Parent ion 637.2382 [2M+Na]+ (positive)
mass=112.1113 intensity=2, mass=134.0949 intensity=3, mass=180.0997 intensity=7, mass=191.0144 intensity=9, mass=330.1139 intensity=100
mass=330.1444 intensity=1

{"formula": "C16H21NO3S", "fragments": "330.1139 C16H21NNaO3S+, 180.0997 C8H15NNaO2+, 134.0949 C7H13NNa+", "rdbe": "7", "smiles": "OC(=O)CN(C(=O)C1CC1c1ccsc1)C1CCCCC1", "instrument": "Bruker timsTOF Pro 2", "collision_energy": "40 eV", "ccs": "251.4"}
